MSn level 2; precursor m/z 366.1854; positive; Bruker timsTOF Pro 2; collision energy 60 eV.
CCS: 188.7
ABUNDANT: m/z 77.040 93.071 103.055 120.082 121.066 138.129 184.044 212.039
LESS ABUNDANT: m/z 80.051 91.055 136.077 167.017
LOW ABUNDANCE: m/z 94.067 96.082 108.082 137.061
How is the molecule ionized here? [M+H]+. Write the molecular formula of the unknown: C18H27N3O3S. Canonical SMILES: N(CC1CCN(C2CC2)CC1)C(=O)c1cc(S(N)(=O)=O)cc(C)c1C.
